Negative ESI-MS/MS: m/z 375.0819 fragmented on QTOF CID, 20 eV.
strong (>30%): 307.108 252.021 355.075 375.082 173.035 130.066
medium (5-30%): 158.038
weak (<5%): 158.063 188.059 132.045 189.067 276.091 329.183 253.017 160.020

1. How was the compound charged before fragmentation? [M-H]-
2. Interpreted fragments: 355.075 C18H15N2O4S-; 252.021 C10H8N2O4S-; 173.035 C9H5N2O2-
3. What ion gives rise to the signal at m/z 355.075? C18H15N2O4S-
4. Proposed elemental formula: C18H17FN2O4S
5. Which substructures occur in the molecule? methoxy, benzene ring, aryl fluoride
6. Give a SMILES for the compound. COc1ccc(-c2noc(CS(=O)(=O)C(C)c3ccccc3F)n2)cc1
